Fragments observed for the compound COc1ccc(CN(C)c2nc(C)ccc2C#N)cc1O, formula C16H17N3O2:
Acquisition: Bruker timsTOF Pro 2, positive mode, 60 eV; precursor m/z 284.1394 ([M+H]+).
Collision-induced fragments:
1) [65.039,26] [C5H5+]
2) [66.047,60] [C5H6+]
3) [77.039,44] [C6H5+]
4) [94.042,1000]
5) [122.037,558]
6) [137.060,277] [C8H9O2+]
Collision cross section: 165.9
